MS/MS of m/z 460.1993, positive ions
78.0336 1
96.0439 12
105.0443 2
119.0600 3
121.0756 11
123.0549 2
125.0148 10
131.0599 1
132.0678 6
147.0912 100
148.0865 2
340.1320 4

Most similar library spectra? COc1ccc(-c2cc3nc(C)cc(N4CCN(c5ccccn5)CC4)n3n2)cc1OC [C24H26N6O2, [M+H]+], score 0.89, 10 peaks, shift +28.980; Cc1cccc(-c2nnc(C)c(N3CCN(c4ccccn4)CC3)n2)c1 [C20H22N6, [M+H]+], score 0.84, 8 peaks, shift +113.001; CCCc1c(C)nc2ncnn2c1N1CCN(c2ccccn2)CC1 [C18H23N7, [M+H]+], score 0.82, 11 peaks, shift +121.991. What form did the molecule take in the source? [M+H]+. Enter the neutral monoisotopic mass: 459.1938. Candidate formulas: C15H29ClF3N9S (+2.8 ppm), C25H26ClN7 (-3.9 ppm), C23H35Cl2NO4 (-5.0 ppm); 89 CHNOPSFCl formulas within 5 ppm. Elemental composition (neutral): C25H26ClN7. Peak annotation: 147.0912 C9H11N2+; 125.0148 C7H6Cl+; 121.0756 C7H9N2+. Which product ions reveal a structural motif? 125.0148 = chlorobenzyl. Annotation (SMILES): Clc1ccc(Cc2nc3nc4c(c(N5CCN(c6ccccn6)CC5)n3n2)CCCC4)cc1. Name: 1-{2-[(4-CHLOROPHENYL)METHYL]-5H,6H,7H,8H-[1,2,4]TRIAZOLO[3,2-B]QUINAZOLIN-9-YL}-4-(PYRIDIN-2-YL)PIPERAZINE. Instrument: Orbitrap ID-X. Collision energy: NCE 60.
